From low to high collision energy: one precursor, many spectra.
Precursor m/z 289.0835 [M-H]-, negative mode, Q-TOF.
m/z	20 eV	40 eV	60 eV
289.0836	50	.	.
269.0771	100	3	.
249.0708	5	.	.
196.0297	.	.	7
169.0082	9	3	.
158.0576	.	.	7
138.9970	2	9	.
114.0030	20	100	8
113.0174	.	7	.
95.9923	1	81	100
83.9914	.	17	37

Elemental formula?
C12H16F2N2O2S
Connectivity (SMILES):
O=C(NCc1nc(CO)cs1)C1CCC(F)(F)CC1
